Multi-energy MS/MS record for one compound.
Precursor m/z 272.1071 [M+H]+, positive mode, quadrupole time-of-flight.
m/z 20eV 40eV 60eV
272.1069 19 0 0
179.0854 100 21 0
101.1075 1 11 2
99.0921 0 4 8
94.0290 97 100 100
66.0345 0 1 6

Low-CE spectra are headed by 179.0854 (C6H15N2O2S+); high-CE spectra are headed by 94.0290 (C5H4NO+).
formula	C11H17N3O3S
smiles	CS(=O)(=O)N1CCCN(C(=O)c2cc[nH]c2)CC1
name	1-methanesulfonyl-4-(1H-pyrrole-3-carbonyl)-1,4-diazepane
